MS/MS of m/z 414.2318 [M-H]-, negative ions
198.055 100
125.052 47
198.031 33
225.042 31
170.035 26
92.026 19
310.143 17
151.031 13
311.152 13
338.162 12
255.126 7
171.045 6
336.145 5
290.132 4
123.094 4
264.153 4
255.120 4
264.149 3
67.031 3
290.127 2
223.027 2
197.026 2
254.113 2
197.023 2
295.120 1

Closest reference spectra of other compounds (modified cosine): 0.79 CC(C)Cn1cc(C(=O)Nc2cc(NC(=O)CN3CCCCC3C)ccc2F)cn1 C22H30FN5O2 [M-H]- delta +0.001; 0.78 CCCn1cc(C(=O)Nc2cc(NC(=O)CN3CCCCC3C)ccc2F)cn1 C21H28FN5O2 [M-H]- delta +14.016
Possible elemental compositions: C22H30FN5O2 (+1.7 ppm), C17H36F2N3O4P (-5.0 ppm), C24H33NO5 (+7.7 ppm); 60 CHNOPSFCl formulas within 10 ppm
State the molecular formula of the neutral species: C22H30FN5O2
Peak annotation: 225.042 C11H5N4O2-, 125.052 C6H6FN2-, 92.026 C4H2N3-
functional_groups: amide, tertiary amine, benzene ring, piperidine, pyrazole, aryl fluoride
Molecular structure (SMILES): CC1CCCCN1CC(=O)Nc1ccc(F)c(NC(=O)c2cnn(C(C)(C)C)c2)c1
Compound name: 1-tert-butyl-N-{2-fluoro-5-[2-(2-methylpiperidin-1-yl)acetamido]phenyl}-1H-pyrazole-4-carboxamide
Instrument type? Bruker timsTOF Pro 2
Energy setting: 60 eV
Collision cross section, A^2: 200.6
